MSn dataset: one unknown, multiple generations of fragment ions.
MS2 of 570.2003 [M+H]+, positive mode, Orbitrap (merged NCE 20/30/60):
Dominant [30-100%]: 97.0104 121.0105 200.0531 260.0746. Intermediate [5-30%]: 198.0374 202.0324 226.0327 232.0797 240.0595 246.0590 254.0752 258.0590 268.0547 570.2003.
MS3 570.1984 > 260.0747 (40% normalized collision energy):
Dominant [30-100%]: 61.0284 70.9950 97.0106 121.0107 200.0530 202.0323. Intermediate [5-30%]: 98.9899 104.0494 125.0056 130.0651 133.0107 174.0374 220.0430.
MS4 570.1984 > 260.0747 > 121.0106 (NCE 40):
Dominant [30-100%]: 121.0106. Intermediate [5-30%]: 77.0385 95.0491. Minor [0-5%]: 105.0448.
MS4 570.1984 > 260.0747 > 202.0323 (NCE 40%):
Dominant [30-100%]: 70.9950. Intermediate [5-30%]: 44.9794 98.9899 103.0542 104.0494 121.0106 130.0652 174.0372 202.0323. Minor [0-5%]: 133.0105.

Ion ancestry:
C31H32N5O2S2+ -(C17H18N4S)-> C14H14NO2S+ -(C3H6O)-> C11H8NOS+
- What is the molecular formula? C31H31N5O2S2
- Annotation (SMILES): COCCCc1sc(-c2ccccc2)nc1C(=O)Nc1ccccc1-c1nc2cc(CN3CCCC3)cnc2s1
